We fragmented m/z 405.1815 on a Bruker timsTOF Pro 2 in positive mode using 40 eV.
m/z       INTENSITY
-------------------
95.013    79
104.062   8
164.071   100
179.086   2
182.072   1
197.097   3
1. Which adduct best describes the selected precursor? [M+H]+
2. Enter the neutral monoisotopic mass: 404.1736
3. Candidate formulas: C13H29FN4O7S (+0.3 ppm), C24H24N2O4 (+1.5 ppm), C13H26F2N4O8 (+5.8 ppm), C11H26F2N8O4S (-5.8 ppm), C10H24F3N10O2P (-7.7 ppm); 130 CHNOPSFCl formulas within 10 ppm
4. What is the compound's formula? C24H24N2O4
5. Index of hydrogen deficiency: 14
6. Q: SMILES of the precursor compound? N(Cc1ccc(COc2ccccc2)cc1)C(=O)C1CCCN1C(=O)c1ccco1
7. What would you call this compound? 1-(furan-2-carbonyl)-N-{[4-(phenoxymethyl)phenyl]methyl}pyrrolidine-2-carboxamide
